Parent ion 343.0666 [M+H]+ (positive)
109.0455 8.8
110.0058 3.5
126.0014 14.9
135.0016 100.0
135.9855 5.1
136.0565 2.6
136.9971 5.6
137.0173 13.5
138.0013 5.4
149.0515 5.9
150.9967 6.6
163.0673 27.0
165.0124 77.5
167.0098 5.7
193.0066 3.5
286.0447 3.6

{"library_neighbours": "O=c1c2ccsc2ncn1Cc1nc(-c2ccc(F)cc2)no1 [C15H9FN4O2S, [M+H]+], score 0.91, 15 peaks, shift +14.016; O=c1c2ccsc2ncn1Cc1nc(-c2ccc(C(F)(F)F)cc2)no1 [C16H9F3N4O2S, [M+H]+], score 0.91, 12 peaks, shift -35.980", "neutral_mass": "342.0587", "formula": "C16H11FN4O2S", "precursor_ion": "C16H12FN4O2S+", "diagnostic_ions": "109.0455 = fluorobenzyl", "smiles": "c1cc2c(=O)n(Cc3nc(-c4ccc(C)c(F)c4)no3)cnc2s1", "instrument": "Bruker timsTOF Pro 2", "collision_energy": "40 eV", "ccs": "184.3"}
